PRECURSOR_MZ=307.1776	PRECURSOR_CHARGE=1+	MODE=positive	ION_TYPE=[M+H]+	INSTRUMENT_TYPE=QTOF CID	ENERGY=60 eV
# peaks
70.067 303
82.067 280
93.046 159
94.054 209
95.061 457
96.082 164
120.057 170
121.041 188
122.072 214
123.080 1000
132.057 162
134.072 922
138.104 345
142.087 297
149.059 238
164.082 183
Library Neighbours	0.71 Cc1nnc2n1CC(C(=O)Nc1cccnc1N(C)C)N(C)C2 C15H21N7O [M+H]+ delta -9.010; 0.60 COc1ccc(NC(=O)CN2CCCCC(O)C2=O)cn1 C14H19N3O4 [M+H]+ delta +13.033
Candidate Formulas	C14H27ClN2O3 (-2.3 ppm), C15H22N4O3 (+3.7 ppm), C20H22N2O (-9.4 ppm); 17 CHNOPSFCl formulas within 10 ppm
Formula	C15H22N4O3
Groups	amide, methoxy, carbamate, pyridine, piperidine
Smiles	COC(=O)N1CCCC(C(=O)Nc2cccnc2N(C)C)C1
Name	methyl 3-{[2-(dimethylamino)pyridin-3-yl]carbamoyl}piperidine-1-carboxylate
